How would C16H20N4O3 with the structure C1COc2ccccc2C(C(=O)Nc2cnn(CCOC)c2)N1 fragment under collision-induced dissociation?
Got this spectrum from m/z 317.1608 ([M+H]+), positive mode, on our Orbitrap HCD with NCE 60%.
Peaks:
strong (>30%): 148.0755
medium (5-30%): 131.0489 91.0540 121.0646 120.0442
weak (<5%): 103.0540 120.0806 54.0337 93.0696 146.0599 119.0489
